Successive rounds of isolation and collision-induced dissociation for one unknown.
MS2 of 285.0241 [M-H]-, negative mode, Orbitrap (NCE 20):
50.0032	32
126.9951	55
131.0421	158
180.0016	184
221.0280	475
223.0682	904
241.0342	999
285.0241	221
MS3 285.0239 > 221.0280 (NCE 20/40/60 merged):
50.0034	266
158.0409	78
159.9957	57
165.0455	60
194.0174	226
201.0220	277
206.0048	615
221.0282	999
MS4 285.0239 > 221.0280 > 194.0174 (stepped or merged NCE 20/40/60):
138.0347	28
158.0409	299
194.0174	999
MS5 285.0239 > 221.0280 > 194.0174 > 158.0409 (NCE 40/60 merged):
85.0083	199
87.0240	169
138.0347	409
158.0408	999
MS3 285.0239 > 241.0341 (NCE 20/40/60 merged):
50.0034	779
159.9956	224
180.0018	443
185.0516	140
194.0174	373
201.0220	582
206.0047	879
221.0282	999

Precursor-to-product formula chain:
C12H8ClF2N2O2- -(CHFO2)-> C11H7ClFN2- -(CHN)-> C10H6ClFN- -(ClH)-> C10H5FN-
C12H8ClF2N2O2- -(CO2)-> C11H8ClF2N2-
What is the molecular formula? C12H9ClF2N2O2
Connectivity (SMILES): Cc1nn(-c2ccccc2Cl)c(C(F)F)c1C(=O)O
